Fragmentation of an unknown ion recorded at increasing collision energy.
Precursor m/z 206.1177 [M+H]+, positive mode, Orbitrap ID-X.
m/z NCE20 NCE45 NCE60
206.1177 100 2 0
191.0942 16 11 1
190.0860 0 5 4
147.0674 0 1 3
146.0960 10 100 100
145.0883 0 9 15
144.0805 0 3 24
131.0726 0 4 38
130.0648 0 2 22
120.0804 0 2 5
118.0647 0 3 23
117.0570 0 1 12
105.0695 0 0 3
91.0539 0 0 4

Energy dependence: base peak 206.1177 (C12H16NO2+) at low CE -> 146.0960 (C10H12N+) at high CE.
Q: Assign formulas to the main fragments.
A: 191.0942 C11H13NO2+, 146.0960 C10H12N+, 145.0883 C10H11N+, 144.0805 C10H10N+, 131.0726 C9H9N+, 130.0648 C9H8N+, 118.0647 C8H8N+, 117.0570 C8H7N+
Q: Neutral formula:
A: C12H15NO2
Q: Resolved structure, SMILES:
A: CN(C)c1ccc(C2(C(=O)O)CC2)cc1
